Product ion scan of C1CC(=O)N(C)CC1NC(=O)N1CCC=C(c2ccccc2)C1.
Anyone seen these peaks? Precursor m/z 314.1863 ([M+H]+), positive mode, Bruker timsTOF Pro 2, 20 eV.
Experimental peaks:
314.1871[100] (C18H24N3O2+), 186.0915[69] (C12H12NO+), 160.1126[37] (C11H14N+)
283.1445[15] (C17H19N2O2+), 155.0822[14] (C7H11N2O2+), 112.0765[4] (C6H10NO+)
184.1100[3] (C8H14N3O2+), 143.0875[2] (C11H11+)
